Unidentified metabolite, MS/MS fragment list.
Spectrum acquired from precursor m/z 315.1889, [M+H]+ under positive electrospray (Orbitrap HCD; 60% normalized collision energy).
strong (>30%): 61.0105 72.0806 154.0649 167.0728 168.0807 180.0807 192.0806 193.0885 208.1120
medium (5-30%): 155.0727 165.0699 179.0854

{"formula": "C19H26N2S", "class": "Organoheterocyclic compounds > Quinolines and derivatives > Indoloquinolines", "groups": "tertiary amine; thioether; benzene ring; indole; piperidine", "name": "pergolide", "smiles": "c1cc2c3c(c[nH]c3c1)CC1C2CC(CSC)CN1CCC"}
